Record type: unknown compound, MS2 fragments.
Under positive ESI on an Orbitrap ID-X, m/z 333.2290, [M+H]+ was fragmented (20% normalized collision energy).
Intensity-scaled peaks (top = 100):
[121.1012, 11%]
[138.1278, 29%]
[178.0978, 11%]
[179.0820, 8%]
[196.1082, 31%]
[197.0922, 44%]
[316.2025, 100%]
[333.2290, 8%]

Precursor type [M+H]+; M(neutral) = 333.2290 - 1.0073 = 332.2217 Da.
7 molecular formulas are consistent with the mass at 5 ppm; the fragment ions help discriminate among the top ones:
C11H28N10S -0.6 ppm, 76%
C18H28N4O2 +1.5 ppm, 81%
C13H29ClN8 +4.1 ppm, 78%
m/z 179.0820: C9H11N2O2+ (C18H28N4O2); unassigned (C13H29ClN8).
Of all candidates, C18H28N4O2 explains the product ions best (+1.5 ppm, RDBE 7).
The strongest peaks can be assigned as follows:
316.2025 C18H26N3O2+, loss of ammonia (H3N)
196.1082 C9H14N3O2+, loss of C9H15N
179.0820 C9H11N2O2+, loss of C9H18N2
178.0978 C9H12N3O+, loss of C9H17NO
138.1278 C9H16N+, loss of C9H13N3O2
121.1012 C9H13+, loss of C9H16N4O2
Structural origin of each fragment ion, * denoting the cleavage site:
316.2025 *C1CC2CCCC(C1)C2NC(=O)c1c(C)nc(C(C)C)[nH]c1=O
196.1082 *NC(=O)c1c(C)nc(C(C)C)[nH]c1=O
179.0820 *C(=O)c1c(C)nc(C(C)C)[nH]c1=O
138.1278 *C1C2CCCC1CC(N)C2
Pretty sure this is Cc1nc(C(C)C)[nH]c(=O)c1C(=O)NC1C2CCCC1CC(N)C2 - formula checks out as C18H28N4O2.
